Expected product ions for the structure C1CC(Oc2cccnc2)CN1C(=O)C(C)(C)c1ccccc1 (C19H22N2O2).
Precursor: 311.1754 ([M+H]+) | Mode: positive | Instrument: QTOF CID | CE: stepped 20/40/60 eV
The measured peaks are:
strong (>30%): 311.1761 216.1393 119.0861 96.0449 91.0547
weak (<5%): 110.0971 70.0655
